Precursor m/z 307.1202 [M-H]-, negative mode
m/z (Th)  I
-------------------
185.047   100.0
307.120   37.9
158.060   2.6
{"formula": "C17H16N4O2", "name": "2-methoxy-2-phenyl-N-[3-(4H-1,2,4-triazol-3-yl)phenyl]acetamide", "smiles": "COC(C(=O)Nc1cccc(-c2nnc[nH]2)c1)c1ccccc1", "instrument": "Bruker timsTOF Pro 2", "collision_energy": "20/40/60 eV combined", "ccs": "177.8"}
